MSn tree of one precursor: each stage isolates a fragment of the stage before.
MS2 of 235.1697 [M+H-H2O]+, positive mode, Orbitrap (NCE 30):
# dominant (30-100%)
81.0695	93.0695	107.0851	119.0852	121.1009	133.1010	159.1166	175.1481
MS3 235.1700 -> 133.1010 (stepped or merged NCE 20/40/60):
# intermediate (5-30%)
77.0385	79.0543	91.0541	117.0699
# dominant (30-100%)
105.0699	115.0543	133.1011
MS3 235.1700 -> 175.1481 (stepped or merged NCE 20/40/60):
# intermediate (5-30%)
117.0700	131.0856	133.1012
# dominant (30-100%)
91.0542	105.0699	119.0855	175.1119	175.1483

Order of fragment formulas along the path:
C15H23O2+ -(C5H10O2)-> C10H13+
C15H23O2+ -(C2H4O2)-> C13H19+
Formula: C15H24O3
Class: Fatty acids and conjugates
Smiles: C=C(C=CC(CCC(=O)O)C(C)C)CCC(C)=O
